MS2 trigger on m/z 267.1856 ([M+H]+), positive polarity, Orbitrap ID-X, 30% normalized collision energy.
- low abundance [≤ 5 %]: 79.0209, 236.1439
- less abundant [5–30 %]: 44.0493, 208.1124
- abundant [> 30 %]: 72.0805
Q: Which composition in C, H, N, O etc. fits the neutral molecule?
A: C18H22N2
Q: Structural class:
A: Dibenzazepines
Q: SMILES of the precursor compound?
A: CNCCCN1c2ccccc2CCc2ccccc21
Q: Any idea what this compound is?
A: desipramine
